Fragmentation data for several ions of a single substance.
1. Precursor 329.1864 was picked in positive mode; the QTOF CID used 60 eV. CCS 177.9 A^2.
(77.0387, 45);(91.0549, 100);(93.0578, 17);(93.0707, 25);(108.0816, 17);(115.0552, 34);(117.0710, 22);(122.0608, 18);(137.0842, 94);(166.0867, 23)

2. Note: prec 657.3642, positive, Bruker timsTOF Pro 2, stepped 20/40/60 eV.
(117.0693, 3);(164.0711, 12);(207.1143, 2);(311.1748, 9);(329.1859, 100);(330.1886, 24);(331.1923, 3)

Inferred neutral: 328.1791 from 329.1864 as [M+H]+; 328.1785 from 657.3642 as [2M+H]+
Formula: C19H24N2O3
Fragments: from the [M+H]+ precursor, 137.0842 C8H11NO+, 115.0552 C9H7+, 93.0707 C7H9+, 91.0549 C7H7+, 77.0387 C6H5+
Name: 2-hydroxy-N-(2-hydroxy-3-phenylpropyl)-N-methyl-6-(propan-2-yl)pyridine-4-carboxamide
Smiles: CC(C)c1cc(C(=O)N(C)CC(O)Cc2ccccc2)cc(O)n1
